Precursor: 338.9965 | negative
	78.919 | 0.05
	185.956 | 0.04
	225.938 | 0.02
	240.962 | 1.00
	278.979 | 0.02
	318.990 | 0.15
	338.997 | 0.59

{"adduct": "[M-H]-", "formula": "C11H12BrF3N2O2", "smiles": "COc1ncc(Br)cc1CNC(=O)C(C)C(F)(F)F", "instrument": "Bruker timsTOF Pro 2", "collision_energy": "20 eV", "ccs": "164.8"}
